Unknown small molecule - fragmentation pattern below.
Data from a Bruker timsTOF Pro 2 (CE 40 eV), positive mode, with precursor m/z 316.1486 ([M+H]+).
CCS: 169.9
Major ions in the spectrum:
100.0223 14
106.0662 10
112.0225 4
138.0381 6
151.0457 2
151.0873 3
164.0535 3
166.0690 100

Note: [M+H]+ assumed; M = 316.1486 - 1.0073 = 315.1413 Da.
35 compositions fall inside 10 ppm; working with C17H21N3OS (+2.5 ppm; RDBE 9).
Explaining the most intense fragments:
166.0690 C9H12NS+, loss of C8H10N2O
164.0535 C9H10NS+, loss of C8H12N2O
138.0381 C7H8NS+, loss of C10H14N2O
112.0225 C5H6NS+, loss of C12H16N2O
106.0662 C7H8N+, loss of C10H14N2OS
100.0223 C4H6NS+, loss of C13H16N2O
Fragment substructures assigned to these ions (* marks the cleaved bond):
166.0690 *C1(c2nc(C)cs2)CCCC1
164.0535 *C1(c2nc(C)cs2)CCCC1
106.0662 *CCc1ccncc1
100.0223 *c1nc(C)cs1
Identified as Cc1csc(C2(NC(=O)CCc3ccncc3)CCCC2)n1 (molecular formula C17H21N3OS).
